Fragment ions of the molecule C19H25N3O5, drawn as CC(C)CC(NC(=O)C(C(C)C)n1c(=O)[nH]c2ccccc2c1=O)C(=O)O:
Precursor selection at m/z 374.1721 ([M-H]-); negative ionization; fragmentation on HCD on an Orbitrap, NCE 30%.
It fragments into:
(130.086 100); (199.086 31); (242.092 33); (243.075 11); (255.099 3); (312.170 5)
